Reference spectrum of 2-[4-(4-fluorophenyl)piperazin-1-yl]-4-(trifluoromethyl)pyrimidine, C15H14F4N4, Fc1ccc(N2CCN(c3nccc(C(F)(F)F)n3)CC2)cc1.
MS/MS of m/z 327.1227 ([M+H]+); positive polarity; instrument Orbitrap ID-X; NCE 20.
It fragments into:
138.071 <5> [C8H9FN+]
190.059 <35> [C7H7F3N3+]
216.075 <3> [C9H9F3N3+]
327.123 <100> [C15H15F4N4+]
